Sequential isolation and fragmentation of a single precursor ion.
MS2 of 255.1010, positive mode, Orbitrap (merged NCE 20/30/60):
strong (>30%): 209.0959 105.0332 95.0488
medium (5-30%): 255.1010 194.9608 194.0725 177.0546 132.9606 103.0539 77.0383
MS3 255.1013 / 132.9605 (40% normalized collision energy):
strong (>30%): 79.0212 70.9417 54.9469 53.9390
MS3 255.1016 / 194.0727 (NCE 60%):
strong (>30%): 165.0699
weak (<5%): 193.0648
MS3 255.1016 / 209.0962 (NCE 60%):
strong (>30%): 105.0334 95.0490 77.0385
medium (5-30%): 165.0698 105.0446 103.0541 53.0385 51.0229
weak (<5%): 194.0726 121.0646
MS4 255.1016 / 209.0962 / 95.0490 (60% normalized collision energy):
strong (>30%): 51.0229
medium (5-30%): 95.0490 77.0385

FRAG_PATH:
C16H15O3+, minus C2H5O2 gives C14H10O+
C16H15O3+, minus CH2O2 gives C15H13O+
ADDUCT	[M+H]+
FORMULA	C16H14O3
CLASS	Benzenoids > Benzene and substituted derivatives > Benzophenones
SMILES	c1(C(=O)c2ccccc2)cccc(C(C)C(=O)O)c1
